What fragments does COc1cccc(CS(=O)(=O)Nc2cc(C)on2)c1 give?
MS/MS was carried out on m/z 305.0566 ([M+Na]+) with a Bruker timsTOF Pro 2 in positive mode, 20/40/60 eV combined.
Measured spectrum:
77.0390, 12
78.0461, 17
91.0552, 51
106.0413, 6
114.0915, 11
121.0659, 100
241.0937, 28
305.0567, 68
CCS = 161.5
